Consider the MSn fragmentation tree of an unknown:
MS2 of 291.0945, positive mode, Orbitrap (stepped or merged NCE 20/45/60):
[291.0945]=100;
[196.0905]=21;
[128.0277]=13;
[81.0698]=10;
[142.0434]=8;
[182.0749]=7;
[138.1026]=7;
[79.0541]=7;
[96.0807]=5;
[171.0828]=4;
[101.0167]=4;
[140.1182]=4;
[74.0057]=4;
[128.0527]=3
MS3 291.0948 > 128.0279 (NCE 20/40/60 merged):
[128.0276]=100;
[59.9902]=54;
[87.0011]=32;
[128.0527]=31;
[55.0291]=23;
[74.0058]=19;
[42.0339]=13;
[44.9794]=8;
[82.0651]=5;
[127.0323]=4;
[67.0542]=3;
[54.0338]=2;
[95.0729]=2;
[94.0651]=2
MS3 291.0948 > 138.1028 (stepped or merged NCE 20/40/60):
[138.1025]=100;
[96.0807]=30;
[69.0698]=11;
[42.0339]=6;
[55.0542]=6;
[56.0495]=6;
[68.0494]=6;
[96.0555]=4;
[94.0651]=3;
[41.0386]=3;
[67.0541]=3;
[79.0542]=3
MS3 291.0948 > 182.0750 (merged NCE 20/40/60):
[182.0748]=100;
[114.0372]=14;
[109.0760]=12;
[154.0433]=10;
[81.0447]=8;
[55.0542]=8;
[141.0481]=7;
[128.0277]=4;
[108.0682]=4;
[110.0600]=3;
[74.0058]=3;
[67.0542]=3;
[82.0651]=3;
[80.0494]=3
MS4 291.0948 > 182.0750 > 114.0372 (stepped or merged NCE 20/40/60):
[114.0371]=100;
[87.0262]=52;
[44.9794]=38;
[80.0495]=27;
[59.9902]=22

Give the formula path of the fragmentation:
C10H19N4O2S2+ -(C6H13NO2S)-> C4H6N3S+
C10H19N4O2S2+ -(C2H7NO2S)-> C8H12N3S+ -(C3H4N2)-> C5H8NS+
{"adduct": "[M+H]+", "formula": "C10H18N4O2S2", "smiles": "Cc1nsc(N2CCCCC2CNS(C)(=O)=O)n1"}
